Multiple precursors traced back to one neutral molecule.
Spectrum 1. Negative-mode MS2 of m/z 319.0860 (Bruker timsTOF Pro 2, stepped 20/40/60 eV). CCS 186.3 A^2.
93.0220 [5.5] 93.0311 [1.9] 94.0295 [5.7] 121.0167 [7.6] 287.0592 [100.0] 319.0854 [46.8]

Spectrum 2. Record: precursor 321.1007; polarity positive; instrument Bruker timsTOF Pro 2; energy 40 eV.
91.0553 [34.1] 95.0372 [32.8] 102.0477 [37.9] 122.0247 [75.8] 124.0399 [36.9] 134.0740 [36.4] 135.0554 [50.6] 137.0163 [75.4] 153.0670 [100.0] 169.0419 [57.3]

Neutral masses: 320.0933 from 319.0860 as [M-H]-; 320.0934 from 321.1007 as [M+H]+.
Chemical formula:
C16H17ClN2O3
What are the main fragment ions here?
from the [M+H]+ precursor, 169.0419 C9H10ClO+; 137.0163 C8H6Cl+; 135.0554 C7H7N2O+; 122.0247 C6H4NO2+; 102.0477 C8H6+
Resolved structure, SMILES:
COCC(c1ccc(Cl)cc1)N(C)C(=O)c1ccc(O)nc1
